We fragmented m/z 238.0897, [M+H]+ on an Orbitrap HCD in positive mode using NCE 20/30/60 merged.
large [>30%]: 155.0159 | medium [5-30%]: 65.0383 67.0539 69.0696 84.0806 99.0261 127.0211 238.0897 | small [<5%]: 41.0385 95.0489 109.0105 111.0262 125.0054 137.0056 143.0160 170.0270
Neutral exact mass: 237.0823. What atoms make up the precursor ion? C12H16NO2S+. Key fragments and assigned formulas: 155.0159 C7H7O2S+; 127.0211 C6H7OS+; 111.0262 C6H7S+; 99.0261 C5H7S+; 84.0806 C5H10N+; 69.0696 C5H9+; 67.0539 C5H7+; 65.0383 C5H5+. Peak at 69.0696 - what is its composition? C5H9+. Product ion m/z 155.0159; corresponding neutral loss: C5H9N. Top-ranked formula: C12H15NO2S. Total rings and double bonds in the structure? 6. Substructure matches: carboxylic acid, tertiary amine, thiophene. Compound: 5-cyclopentyl-5,6-dihydro-4H-thieno[2,3-c]pyrrole-2-carboxylic acid. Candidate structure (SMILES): O=C(O)c1cc2c(s1)CN(C1CCCC1)C2.
